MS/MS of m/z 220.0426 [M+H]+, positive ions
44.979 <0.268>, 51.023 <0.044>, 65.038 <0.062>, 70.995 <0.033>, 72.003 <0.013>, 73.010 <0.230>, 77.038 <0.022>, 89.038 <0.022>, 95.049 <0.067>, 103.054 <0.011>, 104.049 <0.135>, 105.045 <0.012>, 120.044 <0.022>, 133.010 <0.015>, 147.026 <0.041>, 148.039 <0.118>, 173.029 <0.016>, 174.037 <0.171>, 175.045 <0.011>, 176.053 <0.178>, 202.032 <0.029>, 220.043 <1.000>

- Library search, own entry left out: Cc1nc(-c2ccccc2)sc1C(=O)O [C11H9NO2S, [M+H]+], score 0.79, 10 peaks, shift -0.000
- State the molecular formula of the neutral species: C11H9NO2S
- Precursor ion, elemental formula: C11H10NO2S+
- Compound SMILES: c1cc(C(=O)O)ccc1-c1nc(C)cs1
- Which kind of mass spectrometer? Orbitrap ID-X, MSn scans merged into one pseudo-MS2
- CE: merged NCE 20/40/45/60
